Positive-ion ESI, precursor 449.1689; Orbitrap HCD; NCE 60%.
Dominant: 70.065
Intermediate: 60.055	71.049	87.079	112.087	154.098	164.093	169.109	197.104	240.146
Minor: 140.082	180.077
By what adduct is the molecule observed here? [M]+. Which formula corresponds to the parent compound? C15H27N7O7S. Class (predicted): Carboxylic acids and derivatives / Amino acids, peptides, and analogues. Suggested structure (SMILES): NC(N)=NCCCC(N)C(=O)NCC(=O)NC(CC(=O)O)C(=O)NC(CS)C(=O)O. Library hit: Arg-Gly-Asp-Cys.
